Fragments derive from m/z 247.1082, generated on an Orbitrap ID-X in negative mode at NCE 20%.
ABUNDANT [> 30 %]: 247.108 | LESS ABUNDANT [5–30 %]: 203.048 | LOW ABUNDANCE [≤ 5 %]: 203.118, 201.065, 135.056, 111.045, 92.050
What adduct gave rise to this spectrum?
[M-H]-
Anyone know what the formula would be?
C13H16N2O3
Elucidated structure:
Cc1ccc(C(=O)NC2CCC(C(=O)O)C2)cn1
